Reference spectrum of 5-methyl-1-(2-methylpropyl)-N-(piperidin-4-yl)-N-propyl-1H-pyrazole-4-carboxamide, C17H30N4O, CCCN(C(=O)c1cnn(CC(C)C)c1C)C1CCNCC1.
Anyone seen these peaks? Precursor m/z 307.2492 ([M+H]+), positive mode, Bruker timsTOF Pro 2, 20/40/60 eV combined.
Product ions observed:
strong (>30%): 165.103 [C9H13N2O+] 109.040 [C5H5N2O+]
medium (5-30%): 307.249 [C17H31N4O+] 224.176 [C12H22N3O+]
weak (<5%): 84.081 [C5H10N+]
